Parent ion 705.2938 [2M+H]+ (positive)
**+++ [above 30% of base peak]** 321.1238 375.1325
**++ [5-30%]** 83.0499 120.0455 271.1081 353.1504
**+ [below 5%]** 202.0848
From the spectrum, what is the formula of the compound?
C20H20N2O4
Sum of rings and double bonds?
12
Connectivity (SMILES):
COC(=O)c1cccc(NC(=O)c2cccc(NC(=O)C3CC3C)c2)c1
Which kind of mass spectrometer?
Bruker timsTOF Pro 2
Energy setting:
40 eV
CCS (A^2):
262.4
